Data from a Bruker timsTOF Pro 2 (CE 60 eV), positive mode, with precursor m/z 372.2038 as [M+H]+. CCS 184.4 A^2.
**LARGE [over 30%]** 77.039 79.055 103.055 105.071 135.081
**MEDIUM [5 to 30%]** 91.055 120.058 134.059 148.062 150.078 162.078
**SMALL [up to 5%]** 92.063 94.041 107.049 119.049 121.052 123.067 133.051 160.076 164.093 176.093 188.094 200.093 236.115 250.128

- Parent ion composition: C19H26N5O3+
- The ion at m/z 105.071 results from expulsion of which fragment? C11H17N5O3
- Which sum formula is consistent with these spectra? C19H25N5O3
- Predicted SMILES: COc1ccccc1CCN(C)c1ncnc2c1ncn2C(CO)C(C)O
- Name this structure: (2R,3R)-2-(6-{[2-(2-methoxyphenyl)ethyl](methyl)amino}-9H-purin-9-yl)butane-1,3-diol
